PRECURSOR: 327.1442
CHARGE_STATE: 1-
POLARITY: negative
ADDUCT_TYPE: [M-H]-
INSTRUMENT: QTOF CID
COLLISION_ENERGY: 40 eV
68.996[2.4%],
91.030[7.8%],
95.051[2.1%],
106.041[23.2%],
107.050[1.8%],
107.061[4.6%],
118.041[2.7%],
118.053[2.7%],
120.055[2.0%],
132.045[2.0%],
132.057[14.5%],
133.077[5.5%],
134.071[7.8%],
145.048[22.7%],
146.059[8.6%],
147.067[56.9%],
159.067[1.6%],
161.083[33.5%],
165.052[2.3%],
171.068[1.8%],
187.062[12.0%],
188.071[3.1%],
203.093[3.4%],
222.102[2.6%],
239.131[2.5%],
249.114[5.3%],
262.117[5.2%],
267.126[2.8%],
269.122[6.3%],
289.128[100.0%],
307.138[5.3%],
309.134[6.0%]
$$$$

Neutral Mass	328.1511
Precursor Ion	C15H18F3N4O-
Fragments	289.128 C12H16F3N4O-; 161.083 C8H9N4-; 147.067 C7H7N4-
Formula	C15H19F3N4O
Rdbe	7
Groups	alcohol, aniline nitrogen, pyrazole, trifluoromethyl
Smiles	Cc1cc2c(NCC3(O)CCCC(C(F)(F)F)C3)nccn2n1
Name	1-[({2-methylpyrazolo[1,5-a]pyrazin-4-yl}amino)methyl]-3-(trifluoromethyl)cyclohexan-1-ol
